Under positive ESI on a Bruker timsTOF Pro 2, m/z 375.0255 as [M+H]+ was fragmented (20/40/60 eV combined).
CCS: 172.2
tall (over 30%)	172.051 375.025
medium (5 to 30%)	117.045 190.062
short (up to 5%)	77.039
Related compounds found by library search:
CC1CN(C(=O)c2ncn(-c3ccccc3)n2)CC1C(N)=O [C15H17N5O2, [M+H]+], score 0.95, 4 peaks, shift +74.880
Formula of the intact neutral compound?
C16H12BrFN4O
Fragment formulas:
172.051 C9H6N3O+, 77.039 C6H5+
Diagnostic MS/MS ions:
77.039 = phenyl
Compound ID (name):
N-(4-bromo-2-fluorophenyl)-N-methyl-1-phenyl-1H-1,2,4-triazole-3-carboxamide
Best-matching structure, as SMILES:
c1(Br)ccc(N(C)C(=O)c2ncn(-c3ccccc3)n2)c(F)c1
